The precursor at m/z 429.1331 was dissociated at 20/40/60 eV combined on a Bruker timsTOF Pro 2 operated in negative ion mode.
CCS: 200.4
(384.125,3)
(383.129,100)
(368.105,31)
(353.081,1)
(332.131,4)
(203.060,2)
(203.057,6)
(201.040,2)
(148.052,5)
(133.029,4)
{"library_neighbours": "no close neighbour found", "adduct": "[M+HCOO]-", "formula": "C20H21ClN4O2", "fragments": "383.129 C20H20ClN4O2-, 203.057 C9H7N4O2-, 148.052 C7H6N3O-", "neutral_losses": "CH2O2 (formic acid from the adduct) to 383.129", "smiles": "Cn1cnc2[nH]c(=O)cc(C(=O)N3CCC(c4ccc(Cl)cc4)C3(C)C)c21"}
